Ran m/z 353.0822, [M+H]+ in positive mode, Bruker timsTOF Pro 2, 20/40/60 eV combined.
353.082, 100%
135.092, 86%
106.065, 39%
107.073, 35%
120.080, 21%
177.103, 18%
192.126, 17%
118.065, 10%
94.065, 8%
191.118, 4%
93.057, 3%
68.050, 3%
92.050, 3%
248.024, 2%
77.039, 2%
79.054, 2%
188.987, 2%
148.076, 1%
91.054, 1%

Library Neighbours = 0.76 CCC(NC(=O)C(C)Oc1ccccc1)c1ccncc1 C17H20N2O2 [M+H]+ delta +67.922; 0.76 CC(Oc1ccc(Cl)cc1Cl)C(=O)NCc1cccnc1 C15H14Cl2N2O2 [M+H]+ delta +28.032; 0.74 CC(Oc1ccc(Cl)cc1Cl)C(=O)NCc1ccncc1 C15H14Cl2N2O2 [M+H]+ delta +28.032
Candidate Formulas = C17H18Cl2N2O2 (+1.1 ppm), C11H22ClFO7S (-2.7 ppm), C23H12O4 (+3.9 ppm); 136 CHNOPSFCl formulas within 10 ppm
Formula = C17H18Cl2N2O2
Fragments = 192.126 C11H16N2O+, 177.103 C10H13N2O+, 135.092 C8H11N2+, 120.080 C8H10N+, 118.065 C8H8N+, 107.073 C7H9N+, 106.065 C7H8N+, 94.065 C6H8N+
Name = 2-(2,3-dichlorophenoxy)-N-methyl-N-[(4-methylpyridin-3-yl)methyl]propanamide
Smiles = c1(Cl)cccc(OC(C)C(=O)N(C)Cc2cnccc2C)c1Cl
